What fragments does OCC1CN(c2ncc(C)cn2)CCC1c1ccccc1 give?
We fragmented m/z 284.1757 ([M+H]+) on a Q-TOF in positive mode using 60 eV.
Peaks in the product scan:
strong (>30%): 91.055 [C7H7+] 93.045 [C5H5N2+] 95.061 [C5H7N2+] 115.055 [C9H7+] 122.072 [C6H8N3+] 136.087 [C7H10N3+]
medium (5-30%): 77.039 [C6H5+] 80.050 [C5H6N+] 94.066 [C6H8N+] 109.076 110.072 [C5H8N3+] 117.070 [C9H9+] 127.055 [C10H7+] 128.062 [C10H8+] 129.070 [C10H9+] 134.072 [C7H8N3+] 141.070 [C11H9+] 146.072 [C8H8N3+] 147.080 [C10H11O+] 162.103 [C9H12N3+]
CCS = 166.9
